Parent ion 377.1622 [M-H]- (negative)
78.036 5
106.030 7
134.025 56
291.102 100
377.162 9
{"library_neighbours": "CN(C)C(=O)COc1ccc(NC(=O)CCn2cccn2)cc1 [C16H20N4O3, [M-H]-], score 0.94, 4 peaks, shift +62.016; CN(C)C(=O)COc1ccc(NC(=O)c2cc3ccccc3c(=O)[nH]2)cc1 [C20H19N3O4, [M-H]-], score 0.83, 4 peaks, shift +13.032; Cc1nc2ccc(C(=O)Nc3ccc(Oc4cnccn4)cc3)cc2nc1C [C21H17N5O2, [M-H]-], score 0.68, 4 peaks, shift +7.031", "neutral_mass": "378.1692", "formula": "C21H22N4O3", "groups": "amide; benzene ring", "smiles": "c1cc(C(=O)Nc2ccc(OCC(=O)N(C)C)cc2)cc2nc(C)c(C)nc12", "name": "N-{4-[(dimethylcarbamoyl)methoxy]phenyl}-2,3-dimethylquinoxaline-6-carboxamide", "instrument": "Bruker timsTOF Pro 2", "collision_energy": "stepped 20/40/60 eV", "ccs": "207.8"}
